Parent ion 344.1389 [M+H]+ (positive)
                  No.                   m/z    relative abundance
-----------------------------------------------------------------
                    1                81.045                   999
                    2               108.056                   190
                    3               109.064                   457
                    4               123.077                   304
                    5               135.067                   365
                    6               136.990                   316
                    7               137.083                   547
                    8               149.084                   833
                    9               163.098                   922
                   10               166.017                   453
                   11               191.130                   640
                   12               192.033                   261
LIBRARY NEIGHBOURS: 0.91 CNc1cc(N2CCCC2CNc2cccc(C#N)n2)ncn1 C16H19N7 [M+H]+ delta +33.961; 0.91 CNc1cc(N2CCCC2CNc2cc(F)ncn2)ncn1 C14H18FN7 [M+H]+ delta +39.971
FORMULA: C16H18ClN7
PRECURSOR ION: C16H19ClN7+
FRAGMENTS: 191.130 C10H15N4+; 163.098 C8H11N4+; 137.083 C6H9N4+; 109.064 C5H7N3+; 81.045 C4H5N2+
SMILES: CNc1cc(N2CCCC2CNc2ncc(C#N)cc2Cl)ncn1
NAME: 5-chloro-6-[({1-[6-(methylamino)pyrimidin-4-yl]pyrrolidin-2-yl}methyl)amino]pyridine-3-carbonitrile
INSTRUMENT: Bruker timsTOF Pro 2
COLLISION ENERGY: 60 eV
CCS: 183.4
